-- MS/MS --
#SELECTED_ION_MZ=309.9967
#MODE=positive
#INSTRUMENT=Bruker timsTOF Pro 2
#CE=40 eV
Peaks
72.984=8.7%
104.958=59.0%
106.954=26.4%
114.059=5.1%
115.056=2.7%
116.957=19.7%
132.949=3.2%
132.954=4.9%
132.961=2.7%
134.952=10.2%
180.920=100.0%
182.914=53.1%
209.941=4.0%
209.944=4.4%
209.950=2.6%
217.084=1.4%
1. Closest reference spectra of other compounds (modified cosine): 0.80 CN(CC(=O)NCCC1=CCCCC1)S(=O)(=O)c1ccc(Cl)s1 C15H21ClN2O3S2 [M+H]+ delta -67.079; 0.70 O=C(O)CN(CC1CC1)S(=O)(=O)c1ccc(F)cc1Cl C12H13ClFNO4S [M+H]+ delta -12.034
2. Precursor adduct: [M+H]+
3. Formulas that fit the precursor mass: C14H6F3NS2 (+0.2 ppm), C10H12ClNO4S2 (-0.7 ppm), C14H4ClN5S (+5.9 ppm); 63 CHNOPSFCl formulas within 10 ppm
4. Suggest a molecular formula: C10H12ClNO4S2
5. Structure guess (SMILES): O=C(O)CN(CC1CC1)S(=O)(=O)c1ccc(Cl)s1
